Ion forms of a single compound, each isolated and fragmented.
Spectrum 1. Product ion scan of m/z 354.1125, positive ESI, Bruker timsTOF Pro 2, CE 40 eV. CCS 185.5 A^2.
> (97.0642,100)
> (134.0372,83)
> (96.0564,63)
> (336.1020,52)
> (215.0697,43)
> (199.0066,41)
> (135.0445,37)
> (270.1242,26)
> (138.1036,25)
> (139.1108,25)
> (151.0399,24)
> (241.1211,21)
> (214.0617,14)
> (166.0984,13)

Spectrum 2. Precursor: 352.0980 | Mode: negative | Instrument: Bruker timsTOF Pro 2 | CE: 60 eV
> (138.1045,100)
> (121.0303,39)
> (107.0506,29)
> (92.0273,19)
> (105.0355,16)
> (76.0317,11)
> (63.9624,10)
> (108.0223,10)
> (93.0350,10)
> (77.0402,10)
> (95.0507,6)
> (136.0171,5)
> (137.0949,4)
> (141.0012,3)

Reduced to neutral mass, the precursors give 353.1052 from 354.1125 as [M+H]+; 353.1053 from 352.0980 as [M-H]-.
Formula	C15H19N3O5S
Fragments	from the [M-H]- precursor, 138.1045 C7H12N3-; 121.0303 C7H5O2-; 107.0506 C7H7O-; 105.0355 C7H5O-; 76.0317 C6H4-
Smiles	CCCCc1cc(NS(=O)(=O)c2ccc(OC)c(C(=O)O)c2)[nH]n1
Name	5-[(3-butyl-1H-pyrazol-5-yl)sulfamoyl]-2-methoxybenzoic acid
